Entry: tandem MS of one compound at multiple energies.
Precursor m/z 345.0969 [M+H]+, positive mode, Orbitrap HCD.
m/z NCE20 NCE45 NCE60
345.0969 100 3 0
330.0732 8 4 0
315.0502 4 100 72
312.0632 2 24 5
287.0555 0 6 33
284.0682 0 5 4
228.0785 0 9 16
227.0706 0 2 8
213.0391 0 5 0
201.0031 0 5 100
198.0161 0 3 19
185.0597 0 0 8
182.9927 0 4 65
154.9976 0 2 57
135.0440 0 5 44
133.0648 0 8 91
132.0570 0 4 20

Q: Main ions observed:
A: 315.0502 C16H11O7+; 312.0632 C17H12O6+; 287.0555 C15H11O6+
Q: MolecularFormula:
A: C18H16O7
Q: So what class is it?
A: O-methylated flavonoids
Q: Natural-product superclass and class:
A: Shikimates and Phenylpropanoids > Flavonoids > Flavones
Q: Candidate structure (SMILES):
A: COc1ccc(-c2cc(=O)c3c(O)c(OC)c(O)c(OC)c3o2)cc1
Q: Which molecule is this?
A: Nevadensin
Q: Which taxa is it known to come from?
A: Mentha x piperita, Limnophila geoffrayi and others
